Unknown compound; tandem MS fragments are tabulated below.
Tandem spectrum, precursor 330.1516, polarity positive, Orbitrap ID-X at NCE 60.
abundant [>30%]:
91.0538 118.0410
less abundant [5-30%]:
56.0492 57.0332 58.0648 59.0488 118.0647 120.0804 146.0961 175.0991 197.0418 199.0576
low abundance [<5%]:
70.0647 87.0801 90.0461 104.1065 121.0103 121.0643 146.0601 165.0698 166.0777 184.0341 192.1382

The [M+H]+ assignment implies a neutral mass of 330.1516 - 1.0073 = 329.1443 Da.
Of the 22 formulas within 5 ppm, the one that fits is C19H23NO2S (-1.9 ppm, RDBE 9).
Candidate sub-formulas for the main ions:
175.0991 C11H13NO+, loss of C8H11OS
146.0961 C10H12N+, loss of C9H12O2S
120.0804 C8H10N+, loss of C11H14O2S
118.0647 C8H8N+, loss of C11H16O2S
118.0410 C8H6O+, loss of C11H18NOS
91.0538 C7H7+, loss of C12H17NO2S; benzyl/tropylium
56.0492 C3H6N+, loss of C16H18O2S
Substructures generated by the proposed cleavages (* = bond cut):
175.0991 *CCCNC(=O)C(*)c1ccccc1
118.0410 *C(=O)C(*)c1ccccc1
91.0538 *C(*)c1ccccc1
56.0492 *CCCN*
Pretty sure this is N-(3-ethoxypropyl)-2-phenyl-2-(phenylsulfanyl)acetamide, C19H23NO2S, SMILES CCOCCCNC(=O)C(Sc1ccccc1)c1ccccc1.
